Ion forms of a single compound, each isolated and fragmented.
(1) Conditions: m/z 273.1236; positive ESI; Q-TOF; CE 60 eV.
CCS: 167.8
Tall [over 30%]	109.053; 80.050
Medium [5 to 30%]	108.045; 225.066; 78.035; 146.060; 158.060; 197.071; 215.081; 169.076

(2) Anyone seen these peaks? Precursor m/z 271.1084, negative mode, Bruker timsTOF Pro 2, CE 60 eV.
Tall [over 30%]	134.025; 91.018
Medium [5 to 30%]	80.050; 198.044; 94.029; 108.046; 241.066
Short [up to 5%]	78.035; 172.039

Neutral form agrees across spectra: 272.1163 from 273.1236 as [M+H]+, 272.1157 from 271.1084 as [M-H]-.
- Elemental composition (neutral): C15H16N2O3
- Label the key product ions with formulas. from the [M-H]- precursor, 198.044 C11H6N2O2-, 134.025 C7H4NO2-, 94.029 C5H4NO-, 91.018 C6H3O-, 80.050 C5H6N-
- In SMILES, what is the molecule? CCOc1cccc(NC(=O)c2ccn(C)c(=O)c2)c1
